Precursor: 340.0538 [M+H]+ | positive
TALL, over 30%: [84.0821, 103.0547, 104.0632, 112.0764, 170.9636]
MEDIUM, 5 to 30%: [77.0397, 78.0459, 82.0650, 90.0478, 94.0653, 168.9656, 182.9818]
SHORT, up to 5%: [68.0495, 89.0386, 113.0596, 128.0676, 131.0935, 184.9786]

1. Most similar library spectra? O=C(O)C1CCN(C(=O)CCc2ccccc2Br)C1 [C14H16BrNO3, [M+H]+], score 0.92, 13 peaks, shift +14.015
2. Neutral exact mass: 339.0470
3. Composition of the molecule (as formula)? C15H18BrNO3
4. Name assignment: 1-[3-(2-bromophenyl)propanoyl]piperidine-4-carboxylic acid
5. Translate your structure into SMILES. O=C(O)C1CCN(C(=O)CCc2ccccc2Br)CC1
6. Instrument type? Bruker timsTOF Pro 2
7. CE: 60 eV
8. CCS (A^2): 165.9
